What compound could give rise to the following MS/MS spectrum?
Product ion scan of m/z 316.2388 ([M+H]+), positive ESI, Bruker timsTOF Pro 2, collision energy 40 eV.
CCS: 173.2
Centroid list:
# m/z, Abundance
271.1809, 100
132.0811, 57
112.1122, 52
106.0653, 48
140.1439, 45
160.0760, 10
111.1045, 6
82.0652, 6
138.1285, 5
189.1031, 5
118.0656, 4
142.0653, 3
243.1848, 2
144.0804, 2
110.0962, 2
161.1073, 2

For [M+H]+ the neutral molecule weighs 316.2388 - 1.0073 = 315.2315.
10 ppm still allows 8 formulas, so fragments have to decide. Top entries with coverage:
C19H29N3O +1.5 ppm, 100%
C16H30FN3O2 -2.2 ppm, 62%
C17H34NO2P -3.8 ppm, 63%
C18H34ClNO -4.3 ppm, 63%
C12H26FN9 +6.4 ppm, 76%
Formula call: C19H29N3O | +1.5 ppm | RDBE 7
Fragment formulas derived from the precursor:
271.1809 C17H23N2O+, loss of dimethylamine or ethylamine (C2H7N)
140.1439 C9H18N+, loss of C10H12N2O
132.0811 C9H10N+, loss of C10H20N2O
112.1122 C7H14N+, loss of C12H16N2O
106.0653 C7H8N+, loss of C12H22N2O
Product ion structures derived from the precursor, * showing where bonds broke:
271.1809 *CCC1CCN(C2CCc3ccccc3NC2=O)CC1
140.1439 *CCC(CC*)CCN(C)C
106.0653 *Cc1ccccc1N*
What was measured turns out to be C(CN(C)C)C1CCN(C2CCc3ccccc3NC2=O)CC1, i.e. C19H29N3O.
